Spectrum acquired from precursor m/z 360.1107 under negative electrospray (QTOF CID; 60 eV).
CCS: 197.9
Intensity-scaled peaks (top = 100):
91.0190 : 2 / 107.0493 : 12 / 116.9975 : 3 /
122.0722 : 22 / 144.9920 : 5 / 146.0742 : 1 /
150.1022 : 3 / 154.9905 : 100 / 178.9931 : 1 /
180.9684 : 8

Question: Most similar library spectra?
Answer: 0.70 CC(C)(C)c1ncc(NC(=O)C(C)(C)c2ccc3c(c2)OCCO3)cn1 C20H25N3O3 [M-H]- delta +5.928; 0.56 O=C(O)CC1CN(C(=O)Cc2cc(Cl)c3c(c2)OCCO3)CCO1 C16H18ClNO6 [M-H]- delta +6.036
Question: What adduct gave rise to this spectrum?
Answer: [M-H]-
Question: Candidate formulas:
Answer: C15H24Cl2F3NO (-2.0 ppm), C18H20ClN3O3 (-3.7 ppm), C12H24FNO8S (-7.4 ppm), C12H20N5O6P (+7.9 ppm), C9H18F3N7O3S (+9.9 ppm); 86 CHNOPSFCl formulas within 10 ppm
Question: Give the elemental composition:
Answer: C18H20ClN3O3
Question: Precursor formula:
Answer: C18H19ClN3O3-
Question: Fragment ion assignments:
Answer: 180.9684 C8H2ClO3-, 154.9905 C7H4ClO2-, 150.1022 C8H12N3-, 144.9920 C8HO3-, 122.0722 C6H8N3-, 116.9975 C7HO2-, 107.0493 C7H7O-
Question: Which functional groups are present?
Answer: amide, benzene ring, pyrazole, aryl chloride
Question: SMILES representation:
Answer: Cn1nc(C2CCC2)cc1NC(=O)Cc1cc(Cl)c2c(c1)OCCO2
